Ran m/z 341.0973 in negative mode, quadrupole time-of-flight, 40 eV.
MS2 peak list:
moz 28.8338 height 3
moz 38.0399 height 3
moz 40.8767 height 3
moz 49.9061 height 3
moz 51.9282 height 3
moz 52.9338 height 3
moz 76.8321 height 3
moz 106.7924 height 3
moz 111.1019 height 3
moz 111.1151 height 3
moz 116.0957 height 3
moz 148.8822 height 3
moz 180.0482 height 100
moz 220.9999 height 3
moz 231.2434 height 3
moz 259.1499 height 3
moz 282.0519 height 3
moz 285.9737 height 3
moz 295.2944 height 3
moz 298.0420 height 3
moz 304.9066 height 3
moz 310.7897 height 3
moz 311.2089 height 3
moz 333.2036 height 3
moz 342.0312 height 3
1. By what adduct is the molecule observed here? [M-H]-
2. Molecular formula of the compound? C18H18N2O3S
3. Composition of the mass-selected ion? C18H17N2O3S-
4. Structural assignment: Cc1ccc(-c2nc(CC(=O)N3CC4C(C3)C4C(=O)O)cs2)cc1
